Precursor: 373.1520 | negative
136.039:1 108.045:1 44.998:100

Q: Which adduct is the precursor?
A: [M+HCOO]-
Q: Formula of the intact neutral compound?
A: C17H20N4O3
Q: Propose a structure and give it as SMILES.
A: O1COc2cc(NC(=O)NCc3nn(C)c4c3CCCC4)ccc21
Q: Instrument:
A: Orbitrap ID-X
Q: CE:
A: 60% (normalized)
